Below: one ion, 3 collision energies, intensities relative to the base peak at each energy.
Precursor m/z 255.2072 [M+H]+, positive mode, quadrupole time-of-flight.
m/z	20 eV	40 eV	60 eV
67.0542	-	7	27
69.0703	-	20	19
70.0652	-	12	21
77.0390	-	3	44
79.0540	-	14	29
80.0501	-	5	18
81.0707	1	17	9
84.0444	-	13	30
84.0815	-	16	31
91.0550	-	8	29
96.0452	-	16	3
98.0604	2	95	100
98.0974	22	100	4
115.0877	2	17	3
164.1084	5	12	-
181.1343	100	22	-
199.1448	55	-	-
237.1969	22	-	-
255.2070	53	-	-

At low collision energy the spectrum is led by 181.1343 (C10H17N2O+); at high energy, 98.0604 (C5H8NO+) takes over.
fragments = 237.1969 C14H25N2O+, 199.1448 C10H19N2O2+, 181.1343 C10H17N2O+, 164.1084 C10H14NO+, 115.0877 C5H11N2O+, 98.0974 C6H12N+, 98.0604 C5H8NO+, 96.0452 C5H6NO+
formula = C14H26N2O2
smiles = CC(C)(C)N1CC(CNCC2(O)CCC2)CC1=O
